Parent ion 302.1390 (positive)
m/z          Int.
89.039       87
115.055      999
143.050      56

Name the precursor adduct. [M+H]+
What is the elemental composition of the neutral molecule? C17H19NO4
Major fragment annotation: 143.050 C10H7O+, 115.055 C9H7+, 89.039 C7H5+
Identify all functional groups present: ester, amide, methoxy, benzene ring, furan
What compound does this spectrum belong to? methyl 2-{[3-(furan-3-yl)phenyl]formamido}-3-methylbutanoate
Connectivity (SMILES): c1occc1-c1cccc(C(=O)NC(C(=O)OC)C(C)C)c1
Instrument: Bruker timsTOF Pro 2
Which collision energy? 60 eV
Collision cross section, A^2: 172.2
